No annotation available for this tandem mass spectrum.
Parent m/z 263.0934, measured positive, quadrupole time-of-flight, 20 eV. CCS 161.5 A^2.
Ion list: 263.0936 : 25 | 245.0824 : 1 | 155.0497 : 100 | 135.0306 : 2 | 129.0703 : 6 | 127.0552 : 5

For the [M+H]+ case the neutral comes to 263.0934 - 1.0073 = 262.0861 Da.
Accurate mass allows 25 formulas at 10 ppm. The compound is C15H10N4O (+2.5 ppm, 13 rings plus double bonds).
MS2 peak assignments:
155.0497 C11H7O+, loss of C4H4N4
129.0703 C10H9+, loss of C5H2N4O
127.0552 C10H7+, loss of C5H4N4O
The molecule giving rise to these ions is N#Cc1cnn(C(=O)c2ccc3ccccc3c2)c1N (C15H10N4O).
